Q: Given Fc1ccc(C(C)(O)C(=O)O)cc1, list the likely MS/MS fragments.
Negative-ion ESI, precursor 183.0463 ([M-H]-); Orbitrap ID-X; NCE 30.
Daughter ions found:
30-100% at m/z 139.0558 [C8H8FO-] 137.0402 [C8H6FO-].
5-30% at m/z 95.0297 [C6H4F-].
0-5% at m/z 41.0029 [C2HO-].
